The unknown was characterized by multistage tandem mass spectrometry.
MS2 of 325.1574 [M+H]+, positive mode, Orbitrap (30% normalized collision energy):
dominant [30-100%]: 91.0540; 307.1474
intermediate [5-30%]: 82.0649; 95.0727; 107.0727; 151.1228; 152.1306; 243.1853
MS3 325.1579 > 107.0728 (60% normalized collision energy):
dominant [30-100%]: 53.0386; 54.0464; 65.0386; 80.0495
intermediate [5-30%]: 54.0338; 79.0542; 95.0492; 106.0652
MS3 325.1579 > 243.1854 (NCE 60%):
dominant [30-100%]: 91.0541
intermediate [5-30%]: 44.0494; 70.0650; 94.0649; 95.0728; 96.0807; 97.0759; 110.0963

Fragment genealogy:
C16H25N2O3S+ -(C9H16NO3S)-> C7H9N+
- Chemical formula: C16H24N2O3S
- Annotated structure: O=S(=O)(Cc1ccccc1)N1CCN(CC(O)C2CC2)CC1
